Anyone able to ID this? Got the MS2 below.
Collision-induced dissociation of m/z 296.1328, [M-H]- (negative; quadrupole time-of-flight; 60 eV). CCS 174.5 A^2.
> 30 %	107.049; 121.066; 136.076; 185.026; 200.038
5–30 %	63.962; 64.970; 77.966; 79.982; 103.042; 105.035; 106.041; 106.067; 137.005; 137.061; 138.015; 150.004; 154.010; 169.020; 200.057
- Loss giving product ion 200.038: C7H12
- Formula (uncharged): C15H23NO3S
- What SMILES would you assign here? CCC1(CNS(=O)(=O)c2cccc(COC)c2)CCC1
- Structure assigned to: N-[(1-ethylcyclobutyl)methyl]-3-(methoxymethyl)benzene-1-sulfonamide
